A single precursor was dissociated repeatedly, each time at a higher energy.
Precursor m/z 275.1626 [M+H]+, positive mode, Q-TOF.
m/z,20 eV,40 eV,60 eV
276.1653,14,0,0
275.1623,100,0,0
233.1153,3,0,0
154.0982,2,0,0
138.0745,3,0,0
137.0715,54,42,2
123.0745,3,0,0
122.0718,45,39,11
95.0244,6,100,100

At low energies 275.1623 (C13H19N6O+) dominates the spectrum; 95.0244 (C4H3N2O+) does so at high energies.
- Formula: C13H18N6O
- Exam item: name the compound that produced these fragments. 1-propyl-N-{5H,6H,7H,8H-[1,2,4]triazolo[1,5-a]pyridin-8-yl}-1H-pyrazole-5-carboxamide
- Canonical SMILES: CCCn1nccc1C(=O)NC1CCCn2ncnc21
